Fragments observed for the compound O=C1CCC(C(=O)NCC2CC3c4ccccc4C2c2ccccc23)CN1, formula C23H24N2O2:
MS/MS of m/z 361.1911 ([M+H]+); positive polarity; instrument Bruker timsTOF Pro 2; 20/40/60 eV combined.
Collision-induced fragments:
mz,intensity
91.054,8
98.060,6
141.070,4
154.086,2
178.078,51
183.113,3
191.086,9
203.086,2
204.094,6
219.117,24
236.144,6
332.165,8
344.164,3
361.191,100
